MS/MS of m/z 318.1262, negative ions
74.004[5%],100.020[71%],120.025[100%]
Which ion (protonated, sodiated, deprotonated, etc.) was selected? [M-H]-. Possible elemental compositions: C8H20ClF2N7O2 (-0.1 ppm), C16H18FN3O3 (+0.8 ppm), C12H22F4NO2P (+3.3 ppm); 44 CHNOPSFCl formulas within 10 ppm. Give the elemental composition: C16H18FN3O3. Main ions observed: 120.025 C7H3FN-, 100.020 C7H2N-. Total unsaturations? 9. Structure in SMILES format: C1CN(C(=O)c2ccc(F)c(C#N)c2)C(COC)(C(=O)NC)C1. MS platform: Bruker timsTOF Pro 2. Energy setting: 40 eV. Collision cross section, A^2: 169.6.
